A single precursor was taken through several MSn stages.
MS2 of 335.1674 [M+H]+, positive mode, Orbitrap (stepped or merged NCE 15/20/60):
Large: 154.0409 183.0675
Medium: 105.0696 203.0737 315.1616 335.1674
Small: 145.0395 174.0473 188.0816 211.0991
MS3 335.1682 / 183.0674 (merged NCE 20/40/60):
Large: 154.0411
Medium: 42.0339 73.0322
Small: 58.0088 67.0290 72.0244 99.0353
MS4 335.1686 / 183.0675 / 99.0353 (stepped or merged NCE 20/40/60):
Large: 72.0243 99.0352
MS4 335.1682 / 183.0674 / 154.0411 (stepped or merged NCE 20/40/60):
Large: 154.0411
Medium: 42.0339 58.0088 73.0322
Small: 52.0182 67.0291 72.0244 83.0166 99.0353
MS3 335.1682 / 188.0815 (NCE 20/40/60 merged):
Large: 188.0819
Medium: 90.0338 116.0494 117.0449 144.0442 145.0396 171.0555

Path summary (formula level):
C17H21F2N4O+, minus C10H13F gives C7H8FN4O+, minus C3H4N2O gives C4H4FN2+
C17H21F2N4O+, minus C10H13F gives C7H8FN4O+, minus CH3N gives C6H5FN3O+
C17H21F2N4O+, minus C7H11F2N gives C10H10N3O+
formula: C17H20F2N4O
smiles: Cn1ncc(NC(=O)N2CC(C)(C)C2c2ccccc2)c1C(F)F
